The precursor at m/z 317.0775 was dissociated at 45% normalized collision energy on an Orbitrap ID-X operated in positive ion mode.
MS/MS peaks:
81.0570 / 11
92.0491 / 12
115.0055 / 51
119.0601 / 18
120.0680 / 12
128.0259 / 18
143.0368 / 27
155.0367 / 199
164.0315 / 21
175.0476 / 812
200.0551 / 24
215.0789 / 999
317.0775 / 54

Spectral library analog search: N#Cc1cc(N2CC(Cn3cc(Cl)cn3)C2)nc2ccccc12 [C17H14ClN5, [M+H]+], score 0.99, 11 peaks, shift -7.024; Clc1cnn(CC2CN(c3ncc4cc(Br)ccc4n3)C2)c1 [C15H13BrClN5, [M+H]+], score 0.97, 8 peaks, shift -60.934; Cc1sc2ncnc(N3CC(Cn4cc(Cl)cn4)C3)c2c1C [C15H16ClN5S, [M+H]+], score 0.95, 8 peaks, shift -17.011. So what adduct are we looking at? [M+H]+. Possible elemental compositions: C13H12ClF3N4 (-0.1 ppm), C12H13FN2O7 (-1.4 ppm), C8H9F5N6O2 (-1.6 ppm), C12H16ClF3O4 (+4.1 ppm), C11H16F3O5P (+4.7 ppm); 37 CHNOPSFCl formulas within 5 ppm. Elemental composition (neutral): C13H12ClF3N4. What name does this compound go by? 2-{3-[(4-chloro-1H-pyrazol-1-yl)methyl]azetidin-1-yl}-5-(trifluoromethyl)pyridine. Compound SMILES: FC(F)(F)c1ccc(N2CC(Cn3cc(Cl)cn3)C2)nc1.
